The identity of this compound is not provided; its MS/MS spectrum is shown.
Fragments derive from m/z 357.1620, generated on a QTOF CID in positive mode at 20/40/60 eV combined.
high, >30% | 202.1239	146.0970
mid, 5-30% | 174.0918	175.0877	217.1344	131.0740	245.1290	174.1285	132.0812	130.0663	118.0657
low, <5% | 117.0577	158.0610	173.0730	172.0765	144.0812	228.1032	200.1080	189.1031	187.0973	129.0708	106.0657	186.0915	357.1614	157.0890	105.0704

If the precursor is [M+H]+, then M = 357.1620 - 1.0073 = 356.1547 Da.
Of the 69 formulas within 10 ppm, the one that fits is C20H21FN2O3 (+3.1 ppm, RDBE 11).
Breaking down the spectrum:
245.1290 C14H17N2O2+, loss of C6H5FO
174.0918 C11H12NO+, loss of C9H10FNO2
146.0970 C10H12N+, loss of C10H10FNO3
144.0812 C10H10N+, loss of C10H12FNO3
132.0812 C9H10N+, loss of C11H12FNO3
117.0577 C8H7N+, loss of C12H15FNO3
Portions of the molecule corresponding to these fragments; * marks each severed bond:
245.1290 *C(C)(C)C(=O)N1CCCc2c(C(N)=O)cccc21
132.0812 *c1cccc2c1CCCN2*
Identified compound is 1-[2-(4-fluorophenoxy)-2-methylpropanoyl]-1,2,3,4-tetrahydroquinoline-5-carboxamide; C20H21FN2O3; CC(C)(Oc1ccc(F)cc1)C(=O)N1CCCc2c(C(N)=O)cccc21
